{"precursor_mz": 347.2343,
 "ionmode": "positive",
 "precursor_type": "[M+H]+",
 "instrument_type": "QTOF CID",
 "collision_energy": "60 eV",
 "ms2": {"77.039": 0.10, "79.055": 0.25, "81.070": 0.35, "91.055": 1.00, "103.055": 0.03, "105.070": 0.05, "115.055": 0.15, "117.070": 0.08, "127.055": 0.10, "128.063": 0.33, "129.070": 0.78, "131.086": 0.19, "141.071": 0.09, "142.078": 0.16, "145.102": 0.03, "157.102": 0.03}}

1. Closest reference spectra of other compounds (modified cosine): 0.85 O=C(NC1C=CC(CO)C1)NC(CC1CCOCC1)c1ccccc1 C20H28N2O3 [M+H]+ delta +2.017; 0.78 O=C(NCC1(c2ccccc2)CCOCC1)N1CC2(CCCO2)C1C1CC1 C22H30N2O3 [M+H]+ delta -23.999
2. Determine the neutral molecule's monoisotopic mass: 346.2256
3. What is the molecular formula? C20H30N2O3
4. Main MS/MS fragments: 142.078 C11H10+; 131.086 C10H11+; 129.070 C10H9+; 128.063 C10H8+; 115.055 C9H7+; 91.055 C7H7+; 81.070 C6H9+; 79.055 C6H7+
5. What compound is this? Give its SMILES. COCC1(CNC(=O)NCC2(c3ccccc3)CCOCC2)CCC1
6. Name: 3-{[1-(methoxymethyl)cyclobutyl]methyl}-1-[(4-phenyloxan-4-yl)methyl]urea
